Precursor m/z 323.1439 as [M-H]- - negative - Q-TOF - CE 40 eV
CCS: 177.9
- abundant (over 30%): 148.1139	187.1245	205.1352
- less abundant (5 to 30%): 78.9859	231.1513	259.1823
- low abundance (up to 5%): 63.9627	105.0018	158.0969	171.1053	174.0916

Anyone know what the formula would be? C16H24N2O3S
Write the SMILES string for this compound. Cc1cccc(C(C)C)c1NC(=O)CN1CCS(=O)(=O)CC1
Identify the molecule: 2-(1,1-dioxo-1lambda6-thiomorpholin-4-yl)-N-[2-methyl-6-(propan-2-yl)phenyl]acetamide
